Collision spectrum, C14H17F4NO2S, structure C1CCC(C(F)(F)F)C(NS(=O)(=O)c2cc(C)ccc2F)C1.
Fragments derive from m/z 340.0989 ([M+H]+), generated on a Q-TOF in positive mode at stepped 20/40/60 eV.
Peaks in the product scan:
83.030 22 C5H4F+
109.045 100 C7H6F+
111.061 8 C7H8F+
131.067 9 C7H9F2+
137.051 13 C4H11NO2S+
173.007 74 C7H6FO2S+
190.034 85 C7H9FNO2S+
192.030 5
